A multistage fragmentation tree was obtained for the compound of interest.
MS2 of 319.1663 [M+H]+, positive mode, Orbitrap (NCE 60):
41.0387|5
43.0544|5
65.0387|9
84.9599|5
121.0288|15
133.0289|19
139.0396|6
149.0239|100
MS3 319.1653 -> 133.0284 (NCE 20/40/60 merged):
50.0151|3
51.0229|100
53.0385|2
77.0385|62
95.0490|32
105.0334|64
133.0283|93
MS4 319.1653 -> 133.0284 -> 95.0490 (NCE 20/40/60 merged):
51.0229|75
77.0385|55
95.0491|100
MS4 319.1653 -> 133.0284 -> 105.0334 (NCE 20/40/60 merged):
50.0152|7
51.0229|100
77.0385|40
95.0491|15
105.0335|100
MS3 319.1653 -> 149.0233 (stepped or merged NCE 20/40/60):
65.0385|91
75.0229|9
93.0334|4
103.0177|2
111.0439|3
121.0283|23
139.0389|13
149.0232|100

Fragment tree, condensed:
C17H23N2O4+ -(C9H18N2O2)-> C8H5O2+ -(CO)-> C7H5O+
C17H23N2O4+ -(C9H18N2O)-> C8H5O3+
formula	C17H22N2O4
smiles	CC(C)C(=O)N1CCCN(C(=O)c2cccc(C(=O)O)c2)CC1
name	3-[4-(2-methylpropanoyl)-1,4-diazepane-1-carbonyl]benzoic acid
